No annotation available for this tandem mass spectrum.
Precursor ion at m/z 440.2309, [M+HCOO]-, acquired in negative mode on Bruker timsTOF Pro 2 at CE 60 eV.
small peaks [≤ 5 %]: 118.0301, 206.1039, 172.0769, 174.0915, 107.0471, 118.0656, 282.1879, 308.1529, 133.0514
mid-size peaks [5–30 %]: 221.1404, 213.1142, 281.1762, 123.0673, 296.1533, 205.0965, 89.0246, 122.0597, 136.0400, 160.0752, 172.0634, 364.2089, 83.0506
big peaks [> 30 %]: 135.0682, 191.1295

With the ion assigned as [M+HCOO]-, the free molecule has mass 440.2309 - 44.9982 = 395.2327.
Against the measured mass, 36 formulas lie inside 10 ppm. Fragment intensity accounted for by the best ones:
C22H29N5O2 +1.4 ppm, 100%
C20H28F3N5 +7.6 ppm, 100%
C27H29N3 -8.7 ppm, 100%
Fragment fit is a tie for C22H29N5O2 and C27H29N3. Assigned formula C22H29N5O2 (+1.4 ppm, RDBE 11).
Consistent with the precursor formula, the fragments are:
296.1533 C16H18N5O-, loss of C7H12O3
221.1404 C11H17N4O-, loss of C12H13NO3
213.1142 C12H13N4-, loss of C11H17NO4
135.0682 C6H7N4-, loss of C17H23NO4
123.0673 C5H7N4-, loss of C18H23NO4
Give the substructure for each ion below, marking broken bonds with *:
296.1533 *N(*)c1cc(N(C)Cc2ccc(C(=O)NC3CC3)cc2)ncn1
221.1404 *N(C)c1cc(N2CCCC(CO)C2)ncn1
Pretty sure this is CN(Cc1ccc(C(=O)NC2CC2)cc1)c1cc(N2CCCC(CO)C2)ncn1 - formula checks out as C22H29N5O2.
